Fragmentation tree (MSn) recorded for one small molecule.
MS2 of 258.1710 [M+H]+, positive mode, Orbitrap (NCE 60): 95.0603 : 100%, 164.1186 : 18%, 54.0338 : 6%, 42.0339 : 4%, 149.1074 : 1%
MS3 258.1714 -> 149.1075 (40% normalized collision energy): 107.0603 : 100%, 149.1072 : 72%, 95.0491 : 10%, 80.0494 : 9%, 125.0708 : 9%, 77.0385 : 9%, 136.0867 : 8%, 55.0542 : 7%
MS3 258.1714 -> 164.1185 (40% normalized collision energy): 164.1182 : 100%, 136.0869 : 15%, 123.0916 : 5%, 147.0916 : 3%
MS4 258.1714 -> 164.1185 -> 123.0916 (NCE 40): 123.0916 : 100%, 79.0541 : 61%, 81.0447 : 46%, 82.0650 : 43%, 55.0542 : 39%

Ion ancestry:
C14H20N5+ -(C5H7N3)-> C9H13N2+
C14H20N5+ -(C5H6N2)-> C9H14N3+ -(C2H3N)-> C7H11N2+
- Which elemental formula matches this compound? C14H19N5
- Identity: 2-methyl-N-[(1-methyl-1H-pyrazol-4-yl)methyl]-5,6,7,8-tetrahydroquinazolin-4-amine
- Inferred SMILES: Cc1nc2c(c(NCc3cnn(C)c3)n1)CCCC2
